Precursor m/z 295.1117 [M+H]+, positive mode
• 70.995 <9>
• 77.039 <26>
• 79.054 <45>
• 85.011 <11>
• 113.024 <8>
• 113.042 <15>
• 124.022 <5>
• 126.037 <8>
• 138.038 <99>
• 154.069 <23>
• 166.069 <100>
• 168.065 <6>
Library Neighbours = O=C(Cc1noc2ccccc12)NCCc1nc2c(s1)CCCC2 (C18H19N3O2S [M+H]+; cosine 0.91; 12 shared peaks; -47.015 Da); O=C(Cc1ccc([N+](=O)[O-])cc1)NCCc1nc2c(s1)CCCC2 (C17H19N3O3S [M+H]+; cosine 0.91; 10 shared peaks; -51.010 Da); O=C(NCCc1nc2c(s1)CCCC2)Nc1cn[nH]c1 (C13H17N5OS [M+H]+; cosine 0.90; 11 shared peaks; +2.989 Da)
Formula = C14H18N2O3S
Fragments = 166.069 C9H12NS+, 154.069 C8H12NS+, 138.038 C7H8NS+, 126.037 C6H8NS+, 124.022 C6H6NS+, 113.024 C5H5O3+
Smiles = O=C(O)C1CC1C(=O)NCCc1nc2c(s1)CCCC2
Instrument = Bruker timsTOF Pro 2
Collision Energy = 60 eV
Ccs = 164.5
